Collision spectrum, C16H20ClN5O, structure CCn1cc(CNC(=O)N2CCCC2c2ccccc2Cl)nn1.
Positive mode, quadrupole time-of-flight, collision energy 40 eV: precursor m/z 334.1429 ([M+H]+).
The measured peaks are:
82.066|2.6 [C5H8N+];115.055|2.4 [C9H7+];125.016|17.0 [C7H6Cl+];128.062|3.5 [C10H8+];129.071|28.3 [C10H9+];130.078|46.9 [C10H10+];138.995|2.8;153.078|4.7 [C6H9N4O+];163.032|2.0 [C10H8Cl+];165.047|100.0 [C10H10Cl+];172.077|2.2 [C11H10NO+];180.058|15.5 [C10H11ClN+];182.074|9.8 [C10H13ClN+];208.053|6.5 [C11H11ClNO+]
